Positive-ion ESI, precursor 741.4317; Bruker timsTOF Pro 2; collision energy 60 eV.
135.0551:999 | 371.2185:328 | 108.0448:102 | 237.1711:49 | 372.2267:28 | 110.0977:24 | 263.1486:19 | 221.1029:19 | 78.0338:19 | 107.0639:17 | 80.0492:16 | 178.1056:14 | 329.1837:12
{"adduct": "[2M+H]+", "formula": "C19H26N6O2", "fragments": "371.2185 C19H27N6O2+; 237.1711 C12H21N4O+; 135.0551 C7H7N2O+; 108.0448 C6H6NO+", "smiles": "CNc1ncccc1C(=O)N1CCC(C2CC2)C1c1n[nH]c(=O)n1C(C)C"}
